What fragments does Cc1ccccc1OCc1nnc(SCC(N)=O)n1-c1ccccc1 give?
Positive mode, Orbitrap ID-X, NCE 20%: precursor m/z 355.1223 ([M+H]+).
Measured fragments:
large: 248.0731; 355.1226 [C18H19N4O2S+]; 247.0652 [C11H11N4OS+]; 231.0465; 338.0962 [C18H16N3O2S+]; 190.0436 [C9H8N3S+]. medium: 230.0387 [C11H8N3OS+]. small: 189.0359; 162.0247; 202.0437 [C10H8N3S+].
